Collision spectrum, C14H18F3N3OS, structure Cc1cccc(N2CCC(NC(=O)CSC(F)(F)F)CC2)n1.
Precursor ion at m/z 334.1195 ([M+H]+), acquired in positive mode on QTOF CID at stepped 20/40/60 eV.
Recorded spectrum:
major, > 30 %:
121.077	334.120
moderate, 5–30 %:
92.050	147.092	175.123
minor, ≤ 5 %:
133.076	135.092	173.108
Ion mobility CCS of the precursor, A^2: 172.5
